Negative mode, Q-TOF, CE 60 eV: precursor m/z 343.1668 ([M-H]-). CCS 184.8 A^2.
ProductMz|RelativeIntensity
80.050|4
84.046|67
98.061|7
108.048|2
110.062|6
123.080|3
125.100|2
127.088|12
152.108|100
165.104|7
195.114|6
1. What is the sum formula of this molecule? C19H24N2O4
2. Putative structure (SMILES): O=C(NCC(C(=O)O)c1ccccc1)C1CCCN(C(=O)C2CC2)C1
3. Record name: 3-[(1-cyclopropanecarbonylpiperidin-3-yl)formamido]-2-phenylpropanoic acid
